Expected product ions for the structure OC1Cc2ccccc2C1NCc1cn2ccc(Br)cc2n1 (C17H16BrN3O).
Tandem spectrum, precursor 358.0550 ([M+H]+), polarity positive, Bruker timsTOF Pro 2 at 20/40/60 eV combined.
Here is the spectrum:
MAJOR, over 30%: 133.0654, 208.9715, 225.9980 | MODERATE, 5 to 30%: 105.0704, 182.9559, 358.0557 | MINOR, up to 5%: 77.0394, 79.0553, 91.0548, 103.0546, 115.0548, 155.9447
